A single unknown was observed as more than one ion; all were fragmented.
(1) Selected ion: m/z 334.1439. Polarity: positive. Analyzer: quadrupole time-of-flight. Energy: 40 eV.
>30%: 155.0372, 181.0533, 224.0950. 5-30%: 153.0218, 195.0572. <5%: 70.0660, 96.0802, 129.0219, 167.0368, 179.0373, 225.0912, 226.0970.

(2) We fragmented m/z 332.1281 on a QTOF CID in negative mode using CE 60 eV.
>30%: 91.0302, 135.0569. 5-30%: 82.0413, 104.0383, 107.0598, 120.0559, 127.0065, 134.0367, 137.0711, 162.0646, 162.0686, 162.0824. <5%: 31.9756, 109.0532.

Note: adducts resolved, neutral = 333.1366 from 334.1439 as [M+H]+; 333.1354 from 332.1281 as [M-H]-.
1. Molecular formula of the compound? C16H20ClN5O
2. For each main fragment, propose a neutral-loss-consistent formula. from the [M+H]+ precursor, 224.0950 C11H15ClN3+; 181.0533 C9H10ClN2+; 155.0372 C7H8ClN2+; 153.0218 C7H6ClN2+; 129.0219 C5H6ClN2+
3. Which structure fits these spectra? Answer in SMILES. Cc1cc(O)nc(C(C)N2CCN(c3ncccc3Cl)CC2)n1
